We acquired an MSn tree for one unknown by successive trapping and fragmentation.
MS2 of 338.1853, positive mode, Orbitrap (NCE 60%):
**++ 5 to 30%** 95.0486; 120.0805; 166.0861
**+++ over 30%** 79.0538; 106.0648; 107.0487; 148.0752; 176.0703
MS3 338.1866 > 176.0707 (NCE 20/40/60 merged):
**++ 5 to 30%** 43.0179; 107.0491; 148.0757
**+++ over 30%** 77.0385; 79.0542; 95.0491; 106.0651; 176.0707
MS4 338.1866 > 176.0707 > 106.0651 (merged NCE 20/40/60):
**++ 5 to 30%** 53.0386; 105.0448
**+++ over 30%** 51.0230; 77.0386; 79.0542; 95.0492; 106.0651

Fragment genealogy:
C20H24N3O2+ -(C10H14N2)-> C10H10NO2+ -(C3H2O2)-> C7H8N+
Question: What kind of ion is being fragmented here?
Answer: [M+H]+
Question: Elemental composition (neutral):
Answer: C20H23N3O2
Question: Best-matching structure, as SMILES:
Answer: CC(=O)Nc1cc(C(=O)N2CCN(c3ccccc3)CC2)ccc1C
